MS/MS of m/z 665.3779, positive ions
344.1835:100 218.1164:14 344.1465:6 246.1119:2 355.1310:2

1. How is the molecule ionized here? [2M+Na]+
2. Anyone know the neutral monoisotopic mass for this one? 321.1940
3. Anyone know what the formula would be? C18H27NO4
4. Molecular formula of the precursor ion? C36H54N2NaO8+
5. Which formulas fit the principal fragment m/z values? 344.1835 C18H27NNaO4+; 218.1164 C13H16NO2+
6. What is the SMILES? COc1cc(C)c(CN(C)C(=O)C2(O)CCCCC2)cc1OC
7. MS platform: Bruker timsTOF Pro 2
8. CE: 20/40/60 eV combined
9. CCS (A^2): 249.2
